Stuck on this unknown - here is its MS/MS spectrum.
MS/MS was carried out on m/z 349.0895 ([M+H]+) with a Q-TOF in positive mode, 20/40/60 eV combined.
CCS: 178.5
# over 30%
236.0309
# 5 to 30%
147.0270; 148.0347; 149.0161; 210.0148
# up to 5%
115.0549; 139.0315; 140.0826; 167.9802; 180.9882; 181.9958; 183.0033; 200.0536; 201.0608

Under [M+H]+, neutral M equals 349.0895 - 1.0073 = 348.0822 Da.
Taking C16H17ClN4OS from the 115 candidates at 10 ppm (+3.1 ppm error, RDBE 10).
Can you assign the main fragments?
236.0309 C12H11ClNS+, loss of C4H7N3O
210.0148 C10H9ClNS+, loss of C6H9N3O
Substructure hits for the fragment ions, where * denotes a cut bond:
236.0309 *C(C)c1nc(-c2ccc(Cl)cc2)c(C)s1
210.0148 *c1nc(-c2ccc(Cl)cc2)c(C)s1
Assigned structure Cc1nc(CNC(C)c2nc(-c3ccc(Cl)cc3)c(C)s2)no1; molecular formula C16H17ClN4OS.
